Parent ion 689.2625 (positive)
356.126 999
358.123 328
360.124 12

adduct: [2M+Na]+
neutral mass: 333.1356
formula: C16H20ClN5O
instrument: Bruker timsTOF Pro 2
collision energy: stepped 20/40/60 eV
ccs: 284.7
